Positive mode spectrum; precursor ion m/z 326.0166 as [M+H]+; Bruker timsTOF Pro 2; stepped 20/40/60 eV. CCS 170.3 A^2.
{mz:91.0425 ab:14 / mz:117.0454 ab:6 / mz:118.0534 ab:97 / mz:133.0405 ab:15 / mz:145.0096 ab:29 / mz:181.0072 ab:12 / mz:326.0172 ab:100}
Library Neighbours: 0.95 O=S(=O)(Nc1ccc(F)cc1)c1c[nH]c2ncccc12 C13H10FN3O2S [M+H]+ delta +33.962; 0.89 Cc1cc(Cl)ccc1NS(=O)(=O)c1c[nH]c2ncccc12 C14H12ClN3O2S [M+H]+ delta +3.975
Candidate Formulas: C13H9ClFN3O2S (+1.6 ppm), C13H3F4N3O3 (-5.3 ppm), C9H7F3N3O5P (+5.5 ppm); 85 CHNOPSFCl formulas within 10 ppm
Formula: C13H9ClFN3O2S
Precursor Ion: C13H10ClFN3O2S+
Rdbe: 10
Smiles: c1cc(NS(=O)(=O)c2c[nH]c3ncccc23)c(F)cc1Cl
